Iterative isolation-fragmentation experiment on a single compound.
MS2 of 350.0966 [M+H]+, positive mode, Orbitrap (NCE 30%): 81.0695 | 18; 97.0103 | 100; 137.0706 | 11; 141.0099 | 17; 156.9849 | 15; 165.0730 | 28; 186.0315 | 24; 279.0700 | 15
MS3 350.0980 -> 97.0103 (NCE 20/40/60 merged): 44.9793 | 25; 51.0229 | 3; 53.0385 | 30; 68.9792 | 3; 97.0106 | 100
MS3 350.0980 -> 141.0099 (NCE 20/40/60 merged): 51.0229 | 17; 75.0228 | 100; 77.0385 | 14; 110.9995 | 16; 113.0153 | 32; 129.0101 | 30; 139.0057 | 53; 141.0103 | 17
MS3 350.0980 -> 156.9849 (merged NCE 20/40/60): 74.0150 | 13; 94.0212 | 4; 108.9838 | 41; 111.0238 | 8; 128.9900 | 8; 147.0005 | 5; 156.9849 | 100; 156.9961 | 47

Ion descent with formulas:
C18H21ClNO2S+ -(C13H16ClNO2)-> C5H5S+
C18H21ClNO2S+ -(C11H15NOS)-> C7H6ClO+
1. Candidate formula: C18H20ClNO2S
2. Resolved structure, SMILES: O=C(COc1ccc(Cl)cc1)NCC1(c2ccsc2)CCCC1
